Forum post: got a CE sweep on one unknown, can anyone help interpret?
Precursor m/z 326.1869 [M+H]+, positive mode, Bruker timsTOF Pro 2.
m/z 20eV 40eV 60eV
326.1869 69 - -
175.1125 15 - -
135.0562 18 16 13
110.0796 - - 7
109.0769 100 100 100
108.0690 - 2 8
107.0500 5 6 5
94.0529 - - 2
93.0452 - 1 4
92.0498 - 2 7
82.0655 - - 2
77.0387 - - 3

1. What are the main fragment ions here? 175.1125 C12H15O+, 135.0562 C7H7N2O+, 109.0769 C6H9N2+
2. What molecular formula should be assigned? C19H23N3O2
3. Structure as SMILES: Cc1cnccc1NC(=O)NCc1ccccc1OC1CCCC1
